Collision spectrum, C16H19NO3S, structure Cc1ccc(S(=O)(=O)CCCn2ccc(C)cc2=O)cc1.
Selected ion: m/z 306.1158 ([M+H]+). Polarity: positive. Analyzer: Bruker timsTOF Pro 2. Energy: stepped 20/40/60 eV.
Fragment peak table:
# m/e | Int. | Ion
91.0554 | 0.90 | C7H7+
94.0662 | 0.10 | C6H8N+
122.0609 | 0.07 | C7H8NO+
139.0221 | 0.11 | C7H7OS+
150.0923 | 0.29 | C9H12NO+
155.0168 | 0.34 | C7H7O2S+
197.0636 | 1.00 | C10H13O2S+
306.1165 | 0.91 | C16H20NO3S+
